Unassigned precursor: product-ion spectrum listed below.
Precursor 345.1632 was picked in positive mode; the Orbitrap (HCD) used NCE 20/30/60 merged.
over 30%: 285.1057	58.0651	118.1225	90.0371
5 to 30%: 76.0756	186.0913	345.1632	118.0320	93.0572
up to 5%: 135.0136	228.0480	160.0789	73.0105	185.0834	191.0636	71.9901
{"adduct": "[M+H]+", "formula": "C19H24N2O2S", "smiles": "CC(C)OCCCNC(=S)Nc1ccc(Oc2ccccc2)cc1", "name": "1-(4-phenoxyphenyl)-3-[3-(propan-2-yloxy)propyl]thiourea"}
